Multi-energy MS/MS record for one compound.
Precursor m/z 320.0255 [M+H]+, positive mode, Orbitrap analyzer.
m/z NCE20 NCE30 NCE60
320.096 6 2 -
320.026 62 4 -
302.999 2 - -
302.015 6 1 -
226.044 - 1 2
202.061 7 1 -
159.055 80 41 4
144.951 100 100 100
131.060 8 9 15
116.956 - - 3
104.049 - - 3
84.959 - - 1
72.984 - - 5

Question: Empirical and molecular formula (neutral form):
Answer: C14H10ClN3O2S
Question: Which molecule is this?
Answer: 5-chloro-N-{[3-(furan-3-yl)pyrazin-2-yl]methyl}thiophene-2-carboxamide
Question: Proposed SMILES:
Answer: O=C(NCc1nccnc1-c1ccoc1)c1ccc(Cl)s1
